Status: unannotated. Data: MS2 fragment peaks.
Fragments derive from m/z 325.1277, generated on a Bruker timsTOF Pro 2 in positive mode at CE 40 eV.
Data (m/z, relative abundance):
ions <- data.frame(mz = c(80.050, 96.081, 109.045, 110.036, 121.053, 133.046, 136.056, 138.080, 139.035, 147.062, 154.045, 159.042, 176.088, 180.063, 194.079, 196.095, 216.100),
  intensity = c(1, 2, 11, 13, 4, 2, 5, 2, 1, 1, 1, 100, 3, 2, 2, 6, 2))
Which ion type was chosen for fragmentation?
[M+H]+
Chemical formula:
C15H15F3N4O
Any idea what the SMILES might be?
Cc1n[nH]nc1C(=O)N(Cc1ccccc1C(F)(F)F)C1CC1
